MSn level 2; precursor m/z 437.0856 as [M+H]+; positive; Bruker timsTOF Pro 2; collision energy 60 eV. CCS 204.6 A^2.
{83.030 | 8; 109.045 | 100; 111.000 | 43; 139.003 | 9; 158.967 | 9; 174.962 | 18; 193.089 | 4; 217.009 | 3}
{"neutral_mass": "436.0772", "formula": "C19H18ClFN4O3S", "precursor_ion": "C19H19ClFN4O3S+", "fragments": "174.962 C6H4ClO2S+; 158.967 C6H4ClOS+; 111.000 C6H4Cl+; 109.045 C7H6F+", "rdbe": "12", "groups": "amide, sulfone, benzene ring, aryl fluoride, aryl chloride", "smiles": "n1cn(Cc2cccc(F)c2)nc1NC(=O)CCCS(=O)(=O)c1ccc(Cl)cc1"}
